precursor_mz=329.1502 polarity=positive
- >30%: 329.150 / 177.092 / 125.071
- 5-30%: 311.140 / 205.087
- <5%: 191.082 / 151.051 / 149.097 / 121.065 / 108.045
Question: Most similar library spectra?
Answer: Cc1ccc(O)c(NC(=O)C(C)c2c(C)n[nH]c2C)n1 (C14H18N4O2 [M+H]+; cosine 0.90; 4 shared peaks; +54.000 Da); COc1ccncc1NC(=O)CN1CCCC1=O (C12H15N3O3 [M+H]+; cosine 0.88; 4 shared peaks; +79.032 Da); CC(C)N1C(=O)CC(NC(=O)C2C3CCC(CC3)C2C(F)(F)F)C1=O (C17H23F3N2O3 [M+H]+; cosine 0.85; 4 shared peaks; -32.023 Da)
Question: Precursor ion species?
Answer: [M+H]+
Question: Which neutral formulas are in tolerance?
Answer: C18H20N2O4 (+1.9 ppm), C10H24N4O6S (+3.9 ppm), C13H26FO6P (-6.6 ppm); 50 CHNOPSFCl formulas within 10 ppm
Question: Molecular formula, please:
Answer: C18H20N2O4
Question: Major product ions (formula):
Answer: 311.140 C18H19N2O3+, 177.092 C11H13O2+, 125.071 C6H9N2O+
Question: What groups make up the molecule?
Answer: amide; methoxy; benzene ring; pyridine
Question: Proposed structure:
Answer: COc1ccc(OC)c(C2CC2C(=O)NCc2cc(=O)cc[nH]2)c1
Question: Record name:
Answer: 2-(2,5-dimethoxyphenyl)-N-[(4-oxo-1,4-dihydropyridin-2-yl)methyl]cyclopropane-1-carboxamide
Question: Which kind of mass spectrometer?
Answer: Bruker timsTOF Pro 2
Question: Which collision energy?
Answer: 20 eV
Question: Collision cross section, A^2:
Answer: 186.2
